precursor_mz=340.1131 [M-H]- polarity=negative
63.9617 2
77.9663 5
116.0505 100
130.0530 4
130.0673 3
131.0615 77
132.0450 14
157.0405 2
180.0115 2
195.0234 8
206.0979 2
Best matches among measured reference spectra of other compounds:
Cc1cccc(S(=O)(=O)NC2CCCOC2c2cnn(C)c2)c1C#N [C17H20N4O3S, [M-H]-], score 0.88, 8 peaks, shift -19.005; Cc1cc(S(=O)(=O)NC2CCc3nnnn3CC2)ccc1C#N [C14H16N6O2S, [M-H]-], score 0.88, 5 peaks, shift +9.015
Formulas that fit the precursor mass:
C18H19N3O2S (+1.7 ppm), C16H21FNO4P (+3.4 ppm), C11H21F5NO3P (+7.2 ppm), C11H24N3O5PS (+8.6 ppm); 63 CHNOPSFCl formulas within 10 ppm
What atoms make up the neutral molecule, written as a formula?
C18H19N3O2S
Compound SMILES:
Cc1cccc(S(=O)(=O)NC2CNCC2c2ccccc2)c1C#N
Instrument:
Bruker timsTOF Pro 2
Which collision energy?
60 eV
CCS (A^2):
177.6
